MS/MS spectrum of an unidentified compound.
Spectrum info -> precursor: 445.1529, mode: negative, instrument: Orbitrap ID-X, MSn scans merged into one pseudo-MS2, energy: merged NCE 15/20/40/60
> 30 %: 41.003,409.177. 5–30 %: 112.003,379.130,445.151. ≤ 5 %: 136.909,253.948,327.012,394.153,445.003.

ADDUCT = [M+Cl]-
FORMULA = C23H26N2O5
SMILES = COc1cc(C(=O)Nc2ccc3c(c2)N(C(=O)C2CC2)CCC3)cc(OC)c1OC
